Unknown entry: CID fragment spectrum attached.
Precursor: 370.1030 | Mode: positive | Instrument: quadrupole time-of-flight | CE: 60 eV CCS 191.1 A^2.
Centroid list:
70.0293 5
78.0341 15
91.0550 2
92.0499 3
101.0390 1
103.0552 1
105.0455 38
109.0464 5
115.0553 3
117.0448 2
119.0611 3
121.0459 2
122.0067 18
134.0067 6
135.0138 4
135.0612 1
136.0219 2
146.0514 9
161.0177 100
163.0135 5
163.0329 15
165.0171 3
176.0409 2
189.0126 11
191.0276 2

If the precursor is [M+H]+, then M = 370.1030 - 1.0073 = 369.0957 Da.
Of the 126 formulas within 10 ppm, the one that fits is C19H16FN3O2S (+2.7 ppm, RDBE 13).
Reading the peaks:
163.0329 C8H7N2S+, loss of C11H10FNO2
109.0464 C7H6F+, loss of C12H11N3O2S; fluorobenzyl
78.0341 C5H4N+, loss of C14H13FN2O2S
70.0293 C3H4NO+, loss of C16H13FN2OS
Q: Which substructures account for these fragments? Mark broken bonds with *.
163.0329 *c1cnc(-c2ccccn2)s1
109.0464 *C(*)c1ccc(F)cc1
78.0341 *c1ccccn1
Answer: C19H16FN3O2S, O=C(c1cnc(-c2ccccn2)s1)N1CCOC(c2ccc(F)cc2)C1
